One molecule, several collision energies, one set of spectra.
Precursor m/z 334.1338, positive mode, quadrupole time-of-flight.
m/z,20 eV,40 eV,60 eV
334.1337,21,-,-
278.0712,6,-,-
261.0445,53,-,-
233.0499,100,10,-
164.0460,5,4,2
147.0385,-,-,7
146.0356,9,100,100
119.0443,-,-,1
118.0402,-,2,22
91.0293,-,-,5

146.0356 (C7H4N3O+) becomes the base peak at high energy, while 233.0499 (C10H9N4OS+) holds that role at low energy.
adduct: [M+H]+
formula: C15H19N5O2S
name: N-tert-butyl-3-{imidazo[1,2-a]pyrimidine-2-carbonyl}-1,3-thiazolidine-4-carboxamide
smiles: CC(C)(C)NC(=O)C1CSCN1C(=O)c1cn2cccnc2n1
